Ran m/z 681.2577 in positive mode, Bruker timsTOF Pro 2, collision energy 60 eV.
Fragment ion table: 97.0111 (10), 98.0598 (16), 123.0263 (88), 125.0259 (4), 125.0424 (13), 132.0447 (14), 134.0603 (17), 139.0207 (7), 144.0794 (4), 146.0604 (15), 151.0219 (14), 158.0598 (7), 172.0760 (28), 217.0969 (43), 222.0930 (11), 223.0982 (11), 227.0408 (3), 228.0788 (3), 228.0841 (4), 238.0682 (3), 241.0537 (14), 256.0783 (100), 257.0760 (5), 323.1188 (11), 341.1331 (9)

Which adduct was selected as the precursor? [2M+H]+. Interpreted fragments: 217.0969 C12H13N2O2+; 172.0760 C11H10NO+; 151.0219 C8H7OS+; 146.0604 C9H8NO+; 134.0603 C8H8NO+; 132.0447 C8H6NO+; 123.0263 C7H7S+; 98.0598 C5H8NO+. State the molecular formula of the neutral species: C19H20N2O2S. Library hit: 3-cyclopropyl-N-{3-[(2-oxopyrrolidin-1-yl)methyl]phenyl}thiophene-2-carboxamide. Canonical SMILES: O=C(Nc1cccc(CN2CCCC2=O)c1)c1sccc1C1CC1.
